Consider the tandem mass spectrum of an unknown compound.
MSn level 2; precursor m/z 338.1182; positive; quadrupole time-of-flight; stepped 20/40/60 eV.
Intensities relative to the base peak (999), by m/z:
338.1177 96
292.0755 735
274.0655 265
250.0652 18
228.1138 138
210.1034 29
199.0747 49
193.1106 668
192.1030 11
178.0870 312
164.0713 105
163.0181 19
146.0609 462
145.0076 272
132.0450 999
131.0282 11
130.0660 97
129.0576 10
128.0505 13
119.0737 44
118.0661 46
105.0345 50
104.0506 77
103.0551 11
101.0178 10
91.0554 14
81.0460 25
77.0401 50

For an [M+H]+ ion, the uncharged species has mass 338.1182 - 1.0073 = 337.1109 Da.
67 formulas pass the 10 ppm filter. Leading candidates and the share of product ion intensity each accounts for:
C14H17FN5O2P +1.6 ppm, 100%
C13H16FN7OS -3.5 ppm, 100%
C15H19N3O4S +3.8 ppm, 100%
Tied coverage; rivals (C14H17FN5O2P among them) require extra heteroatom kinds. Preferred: C15H19N3O4S, +3.8 ppm, RDBE 8.
My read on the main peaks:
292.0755 C13H14N3O3S+, loss of ethanol (C2H6O)
193.1106 C11H15NO2+, loss of C4H5N2O2S
178.0870 C10H12NO2+, loss of C5H8N2O2S
146.0609 C9H8NO+, loss of C6H12N2O3S
132.0450 C8H6NO+, loss of C7H14N2O3S
Fragment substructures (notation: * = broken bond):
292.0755 *C(=O)c1ccccc1N(CC)S(=O)(=O)c1cn(C)cn1
193.1106 *N(CC)c1ccccc1C(=O)OCC
146.0609 *C(=O)c1ccccc1N(*)CC
Assigned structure CCOC(=O)c1ccccc1N(CC)S(=O)(=O)c1cn(C)cn1; molecular formula C15H19N3O4S.
